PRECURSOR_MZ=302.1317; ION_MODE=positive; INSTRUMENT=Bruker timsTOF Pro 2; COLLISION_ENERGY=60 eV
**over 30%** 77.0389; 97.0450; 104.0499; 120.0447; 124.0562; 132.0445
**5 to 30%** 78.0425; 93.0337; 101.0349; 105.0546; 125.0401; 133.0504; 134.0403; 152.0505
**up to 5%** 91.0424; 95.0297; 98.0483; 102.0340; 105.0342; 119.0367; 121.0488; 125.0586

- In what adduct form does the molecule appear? [M+H]+
- What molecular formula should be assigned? C13H17F2N3O3
- Substructure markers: 77.0389 = phenyl
- Annotated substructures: amide, imide, aniline nitrogen, urea, benzene ring
- Please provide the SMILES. CCCNC(=O)NC(=O)CNc1ccccc1OC(F)F
